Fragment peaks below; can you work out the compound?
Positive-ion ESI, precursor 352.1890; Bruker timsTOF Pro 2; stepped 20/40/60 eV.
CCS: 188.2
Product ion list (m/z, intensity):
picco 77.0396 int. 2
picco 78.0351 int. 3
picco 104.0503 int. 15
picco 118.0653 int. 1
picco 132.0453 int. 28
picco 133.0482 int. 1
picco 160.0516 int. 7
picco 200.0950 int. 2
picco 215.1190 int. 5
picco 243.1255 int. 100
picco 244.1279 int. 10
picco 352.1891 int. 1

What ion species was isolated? [M+H]+. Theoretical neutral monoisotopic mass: 351.1808. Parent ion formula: C18H22N7O+. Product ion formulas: 243.1255 C13H15N4O+, 160.0516 C8H6N3O+, 78.0351 C5H4N+. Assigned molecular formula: C18H21N7O. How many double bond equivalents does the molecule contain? 12. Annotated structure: Cn1nnc2ccc(C(=O)N3CCCC3Cn3cc(C4CC4)nn3)cc21. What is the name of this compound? 6-[(2S)-2-[(4-cyclopropyl-1H-1,2,3-triazol-1-yl)methyl]pyrrolidine-1-carbonyl]-1-methyl-1H-1,2,3-benzotriazole.
